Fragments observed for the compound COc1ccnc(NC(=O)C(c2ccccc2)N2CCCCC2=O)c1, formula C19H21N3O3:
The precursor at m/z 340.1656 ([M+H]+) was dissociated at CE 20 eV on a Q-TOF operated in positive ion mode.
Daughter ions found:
125.0714 21%
188.1076 75%
216.1025 100%
322.1556 31%
340.1664 5%
